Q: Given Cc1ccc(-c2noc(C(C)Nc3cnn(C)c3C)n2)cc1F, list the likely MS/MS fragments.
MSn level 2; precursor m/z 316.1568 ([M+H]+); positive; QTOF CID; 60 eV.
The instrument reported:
[
m/z 80.0503; I 37
m/z 83.0612; I 70; ann C4H7N2+
m/z 95.0610; I 68
m/z 96.0686; I 35
m/z 107.0608; I 100; ann C6H7N2+
m/z 108.0576; I 29
m/z 109.0456; I 50; ann C7H6F+
m/z 138.1033; I 47
]
CCS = 183.1
